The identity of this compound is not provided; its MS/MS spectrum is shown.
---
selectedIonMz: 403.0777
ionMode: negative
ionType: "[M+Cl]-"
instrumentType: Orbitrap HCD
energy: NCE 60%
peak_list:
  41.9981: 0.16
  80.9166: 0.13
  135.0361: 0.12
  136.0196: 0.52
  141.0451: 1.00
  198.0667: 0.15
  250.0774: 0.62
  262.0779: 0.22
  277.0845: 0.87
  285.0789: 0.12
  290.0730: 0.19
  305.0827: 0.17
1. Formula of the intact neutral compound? C19H14F2N4O2
2. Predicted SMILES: Cc1nnc(-c2cc3ccccc3n2CC(=O)Nc2ccc(F)cc2F)o1
